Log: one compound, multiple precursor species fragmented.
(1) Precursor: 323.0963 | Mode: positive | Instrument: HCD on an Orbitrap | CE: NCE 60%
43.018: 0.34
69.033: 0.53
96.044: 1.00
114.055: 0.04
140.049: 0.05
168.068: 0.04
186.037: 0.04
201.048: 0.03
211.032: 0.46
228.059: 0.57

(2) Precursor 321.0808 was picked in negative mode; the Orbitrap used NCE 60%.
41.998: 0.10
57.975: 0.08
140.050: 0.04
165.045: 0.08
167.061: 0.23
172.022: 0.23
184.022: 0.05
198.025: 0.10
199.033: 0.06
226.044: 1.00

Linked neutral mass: 322.0890 from 323.0963 as [M+H]+; 322.0881 from 321.0808 as [M-H]-
- Predicted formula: C17H14N4OS
- Main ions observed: from the [M-H]- precursor, 226.044 C12H8N3S-
- Give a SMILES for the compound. Cc1ocnc1CNc1ncnc2sc(-c3ccccc3)cc12
